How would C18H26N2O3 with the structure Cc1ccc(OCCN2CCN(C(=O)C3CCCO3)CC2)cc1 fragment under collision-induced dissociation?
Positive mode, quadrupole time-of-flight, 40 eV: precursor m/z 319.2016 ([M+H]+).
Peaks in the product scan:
over 30% | 71.050 / 113.108 / 221.166
5 to 30% | 84.068 / 84.081 / 85.076 / 98.061 / 135.081 / 168.103 / 178.123 / 206.118 / 276.161
CCS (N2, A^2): 182.8
